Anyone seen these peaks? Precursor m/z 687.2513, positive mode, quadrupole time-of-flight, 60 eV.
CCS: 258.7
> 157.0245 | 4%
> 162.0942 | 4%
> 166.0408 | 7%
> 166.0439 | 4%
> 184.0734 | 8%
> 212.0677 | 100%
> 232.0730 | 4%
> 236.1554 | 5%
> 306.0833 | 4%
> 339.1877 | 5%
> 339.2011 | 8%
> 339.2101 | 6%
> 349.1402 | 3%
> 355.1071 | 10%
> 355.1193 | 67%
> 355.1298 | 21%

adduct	[2M+Na]+
neutral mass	332.1307
formula	C16H20N4O2S
fragments	184.0734 C10H11NNaO+; 166.0439 C7H8N3S+; 166.0408 C5H9N3NaS+
smiles	CCC(=O)NC(C(=O)Nc1nnc(C(C)C)s1)c1ccccc1
name	N-[phenyl({[5-(propan-2-yl)-1,3,4-thiadiazol-2-yl]carbamoyl})methyl]propanamide
